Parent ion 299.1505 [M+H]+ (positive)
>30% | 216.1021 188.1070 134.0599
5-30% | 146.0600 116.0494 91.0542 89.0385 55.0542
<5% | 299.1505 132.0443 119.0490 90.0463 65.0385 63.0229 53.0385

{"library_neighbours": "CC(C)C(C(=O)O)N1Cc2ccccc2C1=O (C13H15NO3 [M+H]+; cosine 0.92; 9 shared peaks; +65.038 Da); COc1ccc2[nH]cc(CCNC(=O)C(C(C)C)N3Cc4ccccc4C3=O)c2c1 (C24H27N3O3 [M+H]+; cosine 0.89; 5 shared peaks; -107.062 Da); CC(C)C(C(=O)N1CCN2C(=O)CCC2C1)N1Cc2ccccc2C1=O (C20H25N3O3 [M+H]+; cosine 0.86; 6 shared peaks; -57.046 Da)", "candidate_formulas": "C16H18N4O2 (+0.8 ppm), C9H18N10S (-1.5 ppm), C16H26OS2 (+2.4 ppm); 13 CHNOPSFCl formulas within 5 ppm", "formula": "C16H18N4O2", "diagnostic_ions": "91.0542 = benzyl/tropylium", "rdbe": "10", "smiles": "CC(C)C(C(=O)Nc1cn[nH]c1)N1Cc2ccccc2C1=O", "instrument": "Orbitrap ID-X, MSn scans merged into one pseudo-MS2", "collision_energy": "merged NCE 15/20/40/60"}
